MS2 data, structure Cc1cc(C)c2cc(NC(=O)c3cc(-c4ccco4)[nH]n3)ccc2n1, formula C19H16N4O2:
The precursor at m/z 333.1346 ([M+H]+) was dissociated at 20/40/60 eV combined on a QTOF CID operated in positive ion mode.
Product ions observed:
# Minor
172.0998,158.0857,157.0865,156.0758,135.0554,107.0607
# Moderate
184.0639,174.1034,145.0893
# Major
333.1352,199.0875,173.1080
